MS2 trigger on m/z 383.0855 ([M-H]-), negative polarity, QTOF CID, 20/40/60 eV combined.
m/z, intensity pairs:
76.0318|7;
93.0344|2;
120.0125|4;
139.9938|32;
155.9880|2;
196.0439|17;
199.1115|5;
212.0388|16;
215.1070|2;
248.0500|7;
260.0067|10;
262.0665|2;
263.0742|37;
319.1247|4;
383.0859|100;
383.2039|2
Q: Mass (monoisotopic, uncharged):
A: 384.0926
Q: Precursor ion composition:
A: C15H19N4O4S2-
Q: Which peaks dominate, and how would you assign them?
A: 260.0067 C9H10NO4S2-; 248.0500 C11H10N3O2S-; 196.0439 C9H10NO2S-; 120.0125 C3H6NO2S-; 76.0318 C6H4-
Q: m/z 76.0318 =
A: C6H4-
Q: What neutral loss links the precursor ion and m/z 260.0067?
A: C6H9N3
Q: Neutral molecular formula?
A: C15H20N4O4S2
Q: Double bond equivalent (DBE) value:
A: 8
Q: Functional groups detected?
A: aniline nitrogen, sulfonamide, benzene ring, pyrazole
Q: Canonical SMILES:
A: CC(C)c1cc(NS(=O)(=O)c2ccc(S(=O)(=O)NC3CC3)cc2)[nH]n1
